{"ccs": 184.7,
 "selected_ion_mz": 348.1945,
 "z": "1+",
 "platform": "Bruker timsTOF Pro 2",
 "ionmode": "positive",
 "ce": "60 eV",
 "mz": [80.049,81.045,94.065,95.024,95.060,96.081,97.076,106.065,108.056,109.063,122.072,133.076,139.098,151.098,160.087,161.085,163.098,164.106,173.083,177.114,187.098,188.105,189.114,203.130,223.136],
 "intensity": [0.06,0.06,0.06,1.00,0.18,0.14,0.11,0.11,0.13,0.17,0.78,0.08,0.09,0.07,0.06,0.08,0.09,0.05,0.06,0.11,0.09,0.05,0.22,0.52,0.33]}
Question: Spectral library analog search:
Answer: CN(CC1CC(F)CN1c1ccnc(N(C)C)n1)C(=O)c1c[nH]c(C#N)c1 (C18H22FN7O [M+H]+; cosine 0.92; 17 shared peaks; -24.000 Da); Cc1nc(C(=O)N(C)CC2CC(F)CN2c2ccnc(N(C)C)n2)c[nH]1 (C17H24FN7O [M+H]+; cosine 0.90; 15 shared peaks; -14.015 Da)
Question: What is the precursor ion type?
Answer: [M+H]+
Question: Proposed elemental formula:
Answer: C16H22FN7O
Question: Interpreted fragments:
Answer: 203.130 C11H15N4+; 122.072 C6H8N3+; 95.024 C4H3N2O+
Question: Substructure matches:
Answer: amide, pyrrolidine, pyrazole, pyrimidine
Question: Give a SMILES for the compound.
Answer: CN(CC1CC(F)CN1c1ccnc(N(C)C)n1)C(=O)c1cn[nH]c1
